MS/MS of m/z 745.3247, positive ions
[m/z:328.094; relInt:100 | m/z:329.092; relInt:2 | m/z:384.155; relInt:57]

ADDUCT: [2M+Na]+
NEUTRAL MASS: 361.1669
FORMULA: C18H24ClN5O
FRAGMENTS: 328.094 C14H16ClN5NaO+
SMILES: CC(C)(C)n1ncnc1CNC(=O)C1CCN(c2ccccc2Cl)C1
INSTRUMENT: Bruker timsTOF Pro 2
COLLISION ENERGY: 60 eV
CCS: 277.4
